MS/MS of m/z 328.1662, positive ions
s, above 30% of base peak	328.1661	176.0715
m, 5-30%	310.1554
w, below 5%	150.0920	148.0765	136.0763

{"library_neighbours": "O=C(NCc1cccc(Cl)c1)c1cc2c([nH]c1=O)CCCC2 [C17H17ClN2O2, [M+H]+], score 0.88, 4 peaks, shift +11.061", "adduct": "[M+H]+", "formula": "C18H21N3O3", "precursor_ion": "C18H22N3O3+", "fragments": "310.1554 C18H20N3O2+; 176.0715 C10H10NO2+; 136.0763 C8H10NO+", "rdbe": "10", "groups": "amide; alcohol; aniline nitrogen; benzene ring; pyridine", "smiles": "CN1CCOc2ccc(C(=O)NCC(CO)c3cccnc3)cc21", "instrument": "Bruker timsTOF Pro 2", "collision_energy": "20 eV", "ccs": "182.8"}
